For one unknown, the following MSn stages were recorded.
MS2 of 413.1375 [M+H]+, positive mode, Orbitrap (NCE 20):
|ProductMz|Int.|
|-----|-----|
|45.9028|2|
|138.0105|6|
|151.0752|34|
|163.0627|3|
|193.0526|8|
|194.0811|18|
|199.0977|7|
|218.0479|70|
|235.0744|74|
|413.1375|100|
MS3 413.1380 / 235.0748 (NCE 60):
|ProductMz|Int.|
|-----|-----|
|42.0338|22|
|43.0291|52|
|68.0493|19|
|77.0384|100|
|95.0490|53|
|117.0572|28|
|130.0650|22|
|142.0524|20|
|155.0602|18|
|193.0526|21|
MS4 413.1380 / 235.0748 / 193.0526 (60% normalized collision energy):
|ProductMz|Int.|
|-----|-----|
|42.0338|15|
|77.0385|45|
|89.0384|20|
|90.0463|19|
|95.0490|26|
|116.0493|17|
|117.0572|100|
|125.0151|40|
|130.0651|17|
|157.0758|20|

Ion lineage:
C21H22ClN4O3+, minus C10H10O3 gives C11H12ClN4+, minus CH2N2 gives C10H10ClN2+
{"formula": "C21H21ClN4O3", "smiles": "COc1ccc(CC(=O)NN=Cc2c(C)nn(-c3ccccc3)c2Cl)cc1OC"}
